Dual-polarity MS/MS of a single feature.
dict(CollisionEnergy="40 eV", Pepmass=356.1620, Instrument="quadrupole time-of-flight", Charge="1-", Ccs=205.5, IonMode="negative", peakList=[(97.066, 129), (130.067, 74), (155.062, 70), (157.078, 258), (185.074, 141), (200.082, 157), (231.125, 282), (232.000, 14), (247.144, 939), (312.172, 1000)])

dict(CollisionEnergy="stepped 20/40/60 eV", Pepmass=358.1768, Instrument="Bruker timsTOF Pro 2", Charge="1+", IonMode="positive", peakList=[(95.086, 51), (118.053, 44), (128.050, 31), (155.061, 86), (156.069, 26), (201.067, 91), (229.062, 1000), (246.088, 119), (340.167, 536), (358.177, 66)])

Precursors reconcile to 357.1693 from 356.1620 as [M-H]-, 357.1695 from 358.1768 as [M+H]+.
{"formula": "C19H23N3O4", "fragments": "from the [M-H]- precursor, 312.172 C18H22N3O2-; 185.074 C11H9N2O-; 157.078 C10H9N2-; 130.067 C9H8N-; 97.066 C6H9O-", "smiles": "Cc1c(C(=O)O)cnn1-c1ccc(C(=O)NCC2CCCCC2O)cc1"}
